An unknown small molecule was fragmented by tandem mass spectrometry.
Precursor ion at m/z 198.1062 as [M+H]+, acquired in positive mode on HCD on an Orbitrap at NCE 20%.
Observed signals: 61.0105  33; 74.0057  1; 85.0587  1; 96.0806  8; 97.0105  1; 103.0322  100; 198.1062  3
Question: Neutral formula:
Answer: C9H15N3S
Question: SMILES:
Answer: C#CC(C)(C)N1CN=C(SC)NC1
